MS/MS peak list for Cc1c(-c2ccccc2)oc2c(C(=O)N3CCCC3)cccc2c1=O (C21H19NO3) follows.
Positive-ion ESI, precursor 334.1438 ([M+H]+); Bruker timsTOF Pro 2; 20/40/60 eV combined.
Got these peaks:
91.019 : 0.10, 119.014 : 0.14, 147.009 : 1.00, 218.082 : 0.17, 263.071 : 0.07 (C17H11O3+), 265.086 : 0.07 (C17H13O3+), 334.145 : 0.85 (C21H20NO3+)
Ion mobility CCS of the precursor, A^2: 179.6
